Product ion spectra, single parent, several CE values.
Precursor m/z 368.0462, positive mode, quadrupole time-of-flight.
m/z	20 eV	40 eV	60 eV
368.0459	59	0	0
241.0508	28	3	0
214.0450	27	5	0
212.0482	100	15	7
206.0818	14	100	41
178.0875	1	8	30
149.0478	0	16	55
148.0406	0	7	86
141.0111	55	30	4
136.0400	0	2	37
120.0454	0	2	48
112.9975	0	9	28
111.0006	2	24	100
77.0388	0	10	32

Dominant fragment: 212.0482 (C10H11ClNO2+) at low energy, 111.0006 (C6H4Cl+) at high energy.
{"adduct": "[M+H]+", "formula": "C17H15Cl2NO4", "smiles": "O=C(COc1ccc(Cl)cc1)Nc1cc2c(cc1Cl)OCCCO2"}
